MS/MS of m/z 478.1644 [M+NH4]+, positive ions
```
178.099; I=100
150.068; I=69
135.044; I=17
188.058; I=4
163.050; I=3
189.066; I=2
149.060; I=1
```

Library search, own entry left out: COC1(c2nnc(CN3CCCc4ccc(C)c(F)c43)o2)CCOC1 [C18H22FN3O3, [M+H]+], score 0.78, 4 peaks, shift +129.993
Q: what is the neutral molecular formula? C22H24N2O7S
Class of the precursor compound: Isoindolines
What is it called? Apremilast
Suggested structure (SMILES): c12c(NC(C)=O)cccc1C(=O)N(C(CS(C)(=O)=O)c1ccc(OC)c(OCC)c1)C2=O
Instrument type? Orbitrap ID-X
Energy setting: 60% (normalized)
